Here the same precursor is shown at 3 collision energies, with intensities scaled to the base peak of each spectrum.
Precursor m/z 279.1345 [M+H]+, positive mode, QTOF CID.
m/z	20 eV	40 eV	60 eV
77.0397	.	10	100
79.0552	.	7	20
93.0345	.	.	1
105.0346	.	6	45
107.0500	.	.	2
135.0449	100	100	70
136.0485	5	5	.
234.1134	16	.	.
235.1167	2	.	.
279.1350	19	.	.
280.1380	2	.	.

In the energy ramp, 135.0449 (C8H7O2+) starts as the base peak and 77.0397 (C6H5+) ends as it.
- So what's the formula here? C14H18N2O4
- SMILES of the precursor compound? CC1OCCN(Cc2cccc3c2OCO3)C1C(N)=O
